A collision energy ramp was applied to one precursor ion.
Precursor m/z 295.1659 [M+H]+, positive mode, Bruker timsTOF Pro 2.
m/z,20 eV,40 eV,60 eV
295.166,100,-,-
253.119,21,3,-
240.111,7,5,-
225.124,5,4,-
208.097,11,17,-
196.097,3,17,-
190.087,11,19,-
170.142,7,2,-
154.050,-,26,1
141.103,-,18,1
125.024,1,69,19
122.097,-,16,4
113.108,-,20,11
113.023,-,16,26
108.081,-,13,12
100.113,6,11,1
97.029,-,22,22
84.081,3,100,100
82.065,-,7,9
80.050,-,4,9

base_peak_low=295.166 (C15H23N2O4+); base_peak_high=84.081 (C5H10N+)
{"fragments": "253.119 C12H17N2O4+; 208.097 C11H14NO3+; 196.097 C10H14NO3+; 190.087 C11H12NO2+; 154.050 C7H8NO3+; 141.103 C7H13N2O+; 125.024 C6H5O3+; 122.097 C8H12N+", "formula": "C15H22N2O4", "smiles": "CC(C)N1C(=O)CN(Cc2cc(=O)c(O)co2)CC1(C)C"}
